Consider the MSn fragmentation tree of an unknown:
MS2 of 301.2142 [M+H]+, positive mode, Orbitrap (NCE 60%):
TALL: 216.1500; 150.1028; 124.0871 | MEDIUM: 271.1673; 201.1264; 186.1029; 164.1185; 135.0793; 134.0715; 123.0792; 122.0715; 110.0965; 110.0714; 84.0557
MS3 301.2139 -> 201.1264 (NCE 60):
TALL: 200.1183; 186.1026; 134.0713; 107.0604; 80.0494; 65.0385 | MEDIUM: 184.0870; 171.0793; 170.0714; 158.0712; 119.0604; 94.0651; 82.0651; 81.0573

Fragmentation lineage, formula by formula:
C16H25N6+ -(C4H10N3)-> C12H15N3+
{"formula": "C16H24N6", "smiles": "Cn1cnnc1C1CCN(c2nccc(C(C)(C)C)n2)CC1"}
